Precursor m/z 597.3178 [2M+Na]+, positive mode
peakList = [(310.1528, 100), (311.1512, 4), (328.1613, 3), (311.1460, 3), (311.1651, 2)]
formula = C16H21N3O2
precursor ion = C32H42N6NaO4+
fragments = 310.1528 C16H21N3NaO2+
instrument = Bruker timsTOF Pro 2
collision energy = 20 eV
ccs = 260.6
